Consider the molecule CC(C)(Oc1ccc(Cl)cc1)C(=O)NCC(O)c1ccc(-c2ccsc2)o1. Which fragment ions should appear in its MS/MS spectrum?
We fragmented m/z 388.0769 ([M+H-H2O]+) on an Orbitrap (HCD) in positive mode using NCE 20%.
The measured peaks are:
110.9898 (13), 163.0212 (6), 169.0416 (6), 189.0732 (20), 217.0683 (100), 232.0792 (21), 260.0741 (31), 261.0818 (7)
